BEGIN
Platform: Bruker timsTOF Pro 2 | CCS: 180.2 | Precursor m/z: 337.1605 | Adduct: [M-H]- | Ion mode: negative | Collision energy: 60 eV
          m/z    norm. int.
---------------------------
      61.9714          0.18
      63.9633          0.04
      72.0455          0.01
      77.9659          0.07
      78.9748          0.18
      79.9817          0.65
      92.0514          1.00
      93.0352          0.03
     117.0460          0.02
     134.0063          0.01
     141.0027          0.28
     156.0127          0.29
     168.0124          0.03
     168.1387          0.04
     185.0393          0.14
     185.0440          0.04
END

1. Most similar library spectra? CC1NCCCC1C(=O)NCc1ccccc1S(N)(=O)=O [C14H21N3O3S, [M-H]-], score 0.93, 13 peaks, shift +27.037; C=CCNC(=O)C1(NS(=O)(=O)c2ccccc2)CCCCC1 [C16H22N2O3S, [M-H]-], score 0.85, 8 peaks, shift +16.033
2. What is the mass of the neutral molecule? 338.1664
3. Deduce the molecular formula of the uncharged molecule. C17H26N2O3S
4. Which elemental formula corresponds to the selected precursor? C17H25N2O3S-
5. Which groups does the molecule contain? amide; sulfonamide; benzene ring
6. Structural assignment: CC1CCC(C)(C(=O)NCc2ccccc2S(N)(=O)=O)C1(C)C
